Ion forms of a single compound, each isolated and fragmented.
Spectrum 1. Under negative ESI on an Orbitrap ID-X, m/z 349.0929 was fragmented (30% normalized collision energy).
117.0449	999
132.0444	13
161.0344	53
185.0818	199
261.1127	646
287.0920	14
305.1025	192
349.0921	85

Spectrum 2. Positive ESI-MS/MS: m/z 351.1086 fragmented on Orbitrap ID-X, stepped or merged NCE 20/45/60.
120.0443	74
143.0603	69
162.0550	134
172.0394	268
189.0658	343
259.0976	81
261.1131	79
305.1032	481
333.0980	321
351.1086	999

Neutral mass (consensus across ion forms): 350.1002 from 349.0929 as [M-H]-, 350.1013 from 351.1086 as [M+H]+
Molecular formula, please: C18H14N4O4. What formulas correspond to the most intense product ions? from the [M-H]- precursor, 305.1025 C17H13N4O2-, 261.1127 C16H13N4-. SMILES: O=C(O)c1ccc(Nc2ccnc(Nc3cccc(C(=O)O)c3)n2)cc1.
